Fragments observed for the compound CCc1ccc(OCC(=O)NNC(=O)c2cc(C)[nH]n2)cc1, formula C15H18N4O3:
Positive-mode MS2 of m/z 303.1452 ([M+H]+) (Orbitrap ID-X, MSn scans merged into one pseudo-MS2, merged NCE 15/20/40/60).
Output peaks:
mz = [109.040, 153.077, 127.050, 54.034, 53.039, 303.145, 141.077, 123.066, 79.054, 53.002];
intensity = [100, 65, 56, 17, 16, 8, 7, 3, 2, 2];
